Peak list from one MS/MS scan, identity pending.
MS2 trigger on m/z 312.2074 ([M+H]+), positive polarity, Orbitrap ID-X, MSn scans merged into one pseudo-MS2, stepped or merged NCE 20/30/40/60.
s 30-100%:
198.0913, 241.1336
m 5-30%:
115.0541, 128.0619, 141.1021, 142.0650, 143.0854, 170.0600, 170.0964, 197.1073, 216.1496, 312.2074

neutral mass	311.1998
precursor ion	C19H26N3O+
fragments	241.1336 C15H17N2O+; 216.1496 C13H18N3+; 198.0913 C13H12NO+; 197.1073 C13H13N2+; 170.0964 C12H12N+; 170.0600 C11H8NO+; 142.0650 C10H8N+; 141.1021 C7H13N2O+
neutral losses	C4H9N (pyrrolidine) to 241.1336
formula	C19H25N3O
rdbe	9
groups	amide; tertiary amine; benzene ring; pyrrolidine
smiles	CCn1cc(-c2ccccc2)cc1C(=O)NCCN1CCCC1
name	1-ETHYL-4-PHENYL-N-[2-(PYRROLIDIN-1-YL)ETHYL]-1H-PYRROLE-2-CARBOXAMIDE
